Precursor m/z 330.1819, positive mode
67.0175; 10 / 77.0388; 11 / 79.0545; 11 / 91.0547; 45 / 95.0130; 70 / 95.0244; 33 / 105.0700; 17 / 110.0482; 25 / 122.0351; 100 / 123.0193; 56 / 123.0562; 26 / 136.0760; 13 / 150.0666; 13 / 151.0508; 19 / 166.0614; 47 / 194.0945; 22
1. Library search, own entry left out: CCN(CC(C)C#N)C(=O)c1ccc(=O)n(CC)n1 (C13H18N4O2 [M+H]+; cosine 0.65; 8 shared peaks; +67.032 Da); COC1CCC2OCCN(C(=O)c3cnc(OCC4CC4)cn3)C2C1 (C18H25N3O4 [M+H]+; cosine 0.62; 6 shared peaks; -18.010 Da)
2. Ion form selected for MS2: [M+H]+
3. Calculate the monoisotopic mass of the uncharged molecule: 329.1739
4. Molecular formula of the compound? C18H23N3O3
5. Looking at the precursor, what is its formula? C18H24N3O3+
6. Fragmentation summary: 166.0614 C7H8N3O2+, 151.0508 C7H7N2O2+, 123.0562 C6H7N2O+, 123.0193 C5H3N2O2+, 110.0482 C5H6N2O+, 95.0244 C4H3N2O+, 95.0130 C5H3O2+, 91.0547 C7H7+
7. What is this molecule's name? N,1-diethyl-N-[2-(2-methylphenoxy)ethyl]-6-oxo-1,6-dihydropyridazine-3-carboxamide
8. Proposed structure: CCN(CCOc1ccccc1C)C(=O)c1ccc(=O)n(CC)n1
9. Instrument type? Bruker timsTOF Pro 2
10. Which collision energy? 60 eV
11. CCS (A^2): 181.4
